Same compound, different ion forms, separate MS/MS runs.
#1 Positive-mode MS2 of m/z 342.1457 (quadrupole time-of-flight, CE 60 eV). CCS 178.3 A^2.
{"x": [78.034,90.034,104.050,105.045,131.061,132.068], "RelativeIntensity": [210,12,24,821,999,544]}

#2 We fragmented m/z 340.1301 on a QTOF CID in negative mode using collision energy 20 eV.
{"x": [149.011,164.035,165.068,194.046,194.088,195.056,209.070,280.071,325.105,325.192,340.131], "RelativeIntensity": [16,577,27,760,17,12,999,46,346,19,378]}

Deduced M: 341.1384 from 342.1457 as [M+H]+, 341.1374 from 340.1301 as [M-H]-.
Molecular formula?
C18H19N3O4
Which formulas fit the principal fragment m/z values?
from the [M+H]+ precursor, 132.068 C8H8N2+, 131.061 C8H7N2+
In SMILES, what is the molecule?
c1ccn2cc(COc3cc(NC(=O)COC)ccc3OC)nc2c1
